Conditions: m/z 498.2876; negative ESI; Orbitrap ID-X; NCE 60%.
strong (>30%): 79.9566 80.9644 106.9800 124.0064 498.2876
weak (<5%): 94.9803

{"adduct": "[M-H]-", "neutral_mass": "499.2968", "candidate_formulas": "C18H41N7O9 (-3.4 ppm), C24H48Cl2FN3S (+3.8 ppm), C26H45NO6S (-3.8 ppm); 50 CHNOPSFCl formulas within 5 ppm", "formula": "C26H45NO6S", "precursor_ion": "C26H44NO6S-", "diagnostic_ions": "124.0064 = taurine, 79.9566 = SO3 radical anion", "class": "Steroids and steroid derivatives / Bile acids, alcohols and derivatives", "np_class": "Terpenoids / Steroids", "groups": "amide, alcohol, sulfonic acid, steroid-type tetracycle", "smiles": "CC(CCC(=O)NCCS(=O)(=O)O)C1CCC2C3C(O)CC4CC(O)CCC4(C)C3CCC12C", "main_genus": "Homo"}
